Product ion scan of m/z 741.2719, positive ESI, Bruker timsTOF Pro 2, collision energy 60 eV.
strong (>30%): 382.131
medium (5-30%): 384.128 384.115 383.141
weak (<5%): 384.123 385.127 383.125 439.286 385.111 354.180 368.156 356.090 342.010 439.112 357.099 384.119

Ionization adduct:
[2M+Na]+
Composition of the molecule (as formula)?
C19H22ClN3O2
Structure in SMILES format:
O=C(Cc1ccc(Cl)cn1)N1CC2CC(C1)N(C(=O)C1CC13CC3)C2
